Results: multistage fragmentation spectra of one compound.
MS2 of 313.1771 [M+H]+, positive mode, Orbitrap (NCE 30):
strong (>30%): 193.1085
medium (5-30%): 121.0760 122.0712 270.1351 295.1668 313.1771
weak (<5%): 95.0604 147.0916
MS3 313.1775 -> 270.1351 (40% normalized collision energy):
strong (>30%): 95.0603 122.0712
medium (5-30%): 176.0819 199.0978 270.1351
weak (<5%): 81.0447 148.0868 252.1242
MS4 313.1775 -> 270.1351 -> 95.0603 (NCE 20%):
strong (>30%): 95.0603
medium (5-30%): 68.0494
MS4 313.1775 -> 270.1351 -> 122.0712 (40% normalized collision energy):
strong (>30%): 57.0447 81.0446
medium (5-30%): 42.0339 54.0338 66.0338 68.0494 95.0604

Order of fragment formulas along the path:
C16H21N6O+ -(C2H5N)-> C14H16N5O+ -(C9H9N3O)-> C5H7N2+
C16H21N6O+ -(C2H5N)-> C14H16N5O+ -(C8H8N2O)-> C6H8N3+
{"formula": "C16H20N6O", "smiles": "CNc1nc(C)cc(C(=O)N2CCN(c3ccccn3)CC2)n1"}
